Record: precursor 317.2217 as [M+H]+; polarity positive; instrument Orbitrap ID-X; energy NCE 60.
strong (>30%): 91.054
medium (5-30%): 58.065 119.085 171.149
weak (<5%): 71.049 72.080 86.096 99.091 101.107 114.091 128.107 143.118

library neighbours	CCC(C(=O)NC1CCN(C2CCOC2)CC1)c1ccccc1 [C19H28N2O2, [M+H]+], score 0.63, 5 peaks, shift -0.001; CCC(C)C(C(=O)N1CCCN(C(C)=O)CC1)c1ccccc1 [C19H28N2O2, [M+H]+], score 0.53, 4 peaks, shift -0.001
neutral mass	316.2151
candidate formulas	C9H26F2N8O2 (-0.8 ppm), C14H28F4N2O (+2.0 ppm), C19H28N2O2 (-2.1 ppm), C12H25FN8O (+2.8 ppm), C12H28N8S (-4.2 ppm); 6 CHNOPSFCl formulas within 5 ppm
formula	C19H28N2O2
diagnostic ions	91.054 = benzyl/tropylium
smiles	C1CN(C2CCOC2)CCCN1C(=O)C(CC)c1ccccc1
name	1-[4-(oxolan-3-yl)-1,4-diazepan-1-yl]-2-phenylbutan-1-one
